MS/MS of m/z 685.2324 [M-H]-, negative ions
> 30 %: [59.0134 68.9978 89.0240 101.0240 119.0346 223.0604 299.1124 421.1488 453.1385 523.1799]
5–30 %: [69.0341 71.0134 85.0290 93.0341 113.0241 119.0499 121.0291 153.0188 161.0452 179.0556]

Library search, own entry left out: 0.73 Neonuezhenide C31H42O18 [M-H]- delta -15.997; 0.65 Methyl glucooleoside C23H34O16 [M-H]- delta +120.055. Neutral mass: 686.2422. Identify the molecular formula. C31H42O17. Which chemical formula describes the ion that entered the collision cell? C31H41O17-. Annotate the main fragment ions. 523.1799 C25H31O12-, 453.1385 C21H25O11-, 101.0240 C4H5O3-. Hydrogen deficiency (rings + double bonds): 11. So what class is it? Saccharolipids. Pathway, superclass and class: Terpenoids; Monoterpenoids; Secoiridoid monoterpenoids. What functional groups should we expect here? ester; phenol; alcohol; methoxy; glycoside; benzene ring. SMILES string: CC=C1C(OC2OC(CO)C(O)C(O)C2O)OC=C(C(=O)OC)C1CC(=O)OCC1OC(OCCc2ccc(O)cc2)C(O)C(O)C1O. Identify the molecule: Nuezhenide. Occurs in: Ligustrum lucidum, Ligustrum japonicum and 6 more. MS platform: Orbitrap ID-X. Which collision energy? merged NCE 20/30/60.
